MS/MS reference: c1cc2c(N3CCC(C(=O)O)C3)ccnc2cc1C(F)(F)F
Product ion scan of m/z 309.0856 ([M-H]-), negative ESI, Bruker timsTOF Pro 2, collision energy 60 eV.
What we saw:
151.0296[9] | 171.0362[8] | 184.0394[2] | 196.0380[2] | 211.0490[100]
Collision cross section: 172.0
